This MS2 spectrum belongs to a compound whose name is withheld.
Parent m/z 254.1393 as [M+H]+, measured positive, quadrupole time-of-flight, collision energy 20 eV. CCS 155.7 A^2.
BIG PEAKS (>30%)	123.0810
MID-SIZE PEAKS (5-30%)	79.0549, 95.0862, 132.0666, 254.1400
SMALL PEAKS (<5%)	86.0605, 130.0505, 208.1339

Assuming [M+H]+, what neutral mass results? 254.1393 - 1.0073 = 253.1320 Da.
Candidate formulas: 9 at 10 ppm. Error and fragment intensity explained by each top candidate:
C13H19NO4 +2.4 ppm, 100%
C14H15N5 -2.9 ppm, 18%
C7H20N5O3P +6.5 ppm, 96%
C11H16FN5O -7.4 ppm, 93%
C14H20FNS +7.8 ppm, 18%
Most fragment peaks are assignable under C13H19NO4, so it is kept (+2.4 ppm, RDBE 5).
Can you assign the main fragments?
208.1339 C12H18NO2+, loss of formic acid (or H2O + CO) (CH2O2)
132.0666 C5H10NO3+, loss of C8H10O
123.0810 C8H11O+, loss of C5H9NO3
95.0862 C7H11+, loss of C6H9NO4
79.0549 C6H7+, loss of C7H13NO4
The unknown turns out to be 4-{bicyclo[4.1.0]heptane-7-carbonyl}morpholine-2-carboxylic acid; its formula is C13H19NO4 and its SMILES is C1(C(=O)O)CN(C(=O)C2C3CCCCC32)CCO1.
Stereochemistry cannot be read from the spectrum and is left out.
